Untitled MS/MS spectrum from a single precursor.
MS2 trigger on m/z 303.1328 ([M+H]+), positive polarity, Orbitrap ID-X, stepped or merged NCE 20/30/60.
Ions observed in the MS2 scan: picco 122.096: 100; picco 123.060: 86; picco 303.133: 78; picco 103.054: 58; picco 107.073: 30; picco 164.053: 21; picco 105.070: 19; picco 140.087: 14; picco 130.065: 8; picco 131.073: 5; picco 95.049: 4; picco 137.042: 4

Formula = C17H19FN2S
Name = 1-(2,5-dimethylphenyl)-3-[2-(4-fluorophenyl)ethyl]thiourea
Smiles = Cc1ccc(C)c(NC(=S)NCCc2ccc(F)cc2)c1
